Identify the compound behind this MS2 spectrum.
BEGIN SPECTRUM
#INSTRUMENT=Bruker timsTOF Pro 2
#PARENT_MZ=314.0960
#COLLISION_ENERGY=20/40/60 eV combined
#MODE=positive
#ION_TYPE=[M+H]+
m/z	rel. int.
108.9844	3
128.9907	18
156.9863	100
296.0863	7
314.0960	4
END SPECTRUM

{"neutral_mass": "313.0881", "precursor_ion": "C15H18ClFNO3+", "fragments": "296.0863 C15H16ClFNO2+, 156.9863 C7H3ClFO+, 128.9907 C6H3ClF+", "neutral_losses": "H2O (water) to 296.0863", "formula": "C15H17ClFNO3", "rdbe": "7", "groups": "carboxylic acid; amide; benzene ring; piperidine; aryl fluoride; aryl chloride", "smiles": "O=C(O)CCC1CCCN(C(=O)c2ccc(Cl)cc2F)C1", "name": "3-[1-(4-chloro-2-fluorobenzoyl)piperidin-3-yl]propanoic acid"}
